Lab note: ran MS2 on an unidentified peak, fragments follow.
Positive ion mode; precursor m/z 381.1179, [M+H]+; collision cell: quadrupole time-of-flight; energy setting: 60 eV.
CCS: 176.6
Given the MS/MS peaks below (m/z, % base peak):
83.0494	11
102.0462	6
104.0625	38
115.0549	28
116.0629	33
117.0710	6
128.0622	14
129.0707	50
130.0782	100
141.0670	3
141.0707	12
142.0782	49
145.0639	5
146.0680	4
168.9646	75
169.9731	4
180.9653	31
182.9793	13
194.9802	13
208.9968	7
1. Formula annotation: C18H25BrN2O2
2. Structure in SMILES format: CNCC1CCN(C(=O)C2(c3cccc(Br)c3)CCOCC2)C1
